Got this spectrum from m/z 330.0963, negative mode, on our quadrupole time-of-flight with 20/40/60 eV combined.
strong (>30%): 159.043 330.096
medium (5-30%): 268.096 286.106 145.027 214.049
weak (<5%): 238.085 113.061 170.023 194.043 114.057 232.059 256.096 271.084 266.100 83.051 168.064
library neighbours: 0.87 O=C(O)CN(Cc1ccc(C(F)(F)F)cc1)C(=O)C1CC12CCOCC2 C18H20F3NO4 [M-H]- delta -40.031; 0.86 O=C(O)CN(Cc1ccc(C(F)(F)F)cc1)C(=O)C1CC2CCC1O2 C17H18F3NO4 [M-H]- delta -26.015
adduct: [M-H]-
candidate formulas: C15H16F3NO4 (+1.3 ppm), C15H20Cl2FN3 (+5.3 ppm), C17H17NO6 (-6.1 ppm), C14H18FNO7 (-9.5 ppm); 63 CHNOPSFCl formulas within 10 ppm
formula: C15H16F3NO4
smiles: O=C(O)CN(Cc1ccc(C(F)(F)F)cc1)C(=O)C1CCCO1
